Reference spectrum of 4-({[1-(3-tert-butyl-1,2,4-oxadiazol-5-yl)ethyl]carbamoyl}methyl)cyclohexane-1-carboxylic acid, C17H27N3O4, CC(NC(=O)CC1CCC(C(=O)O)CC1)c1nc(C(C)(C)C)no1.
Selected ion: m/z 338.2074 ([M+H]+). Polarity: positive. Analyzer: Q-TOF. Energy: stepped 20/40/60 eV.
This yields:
<x>67.0549 81.0706 95.0861 123.0809 169.0864 170.1292 292.2027 338.2080</x>
<y>6 7 100 14 20 40 12 16</y>
<ann>"C5H7+" "C6H9+" "C7H11+" "C8H11O+" "C9H13O3+" "C8H16N3O+" "C16H26N3O2+" "C17H28N3O4+"</ann>
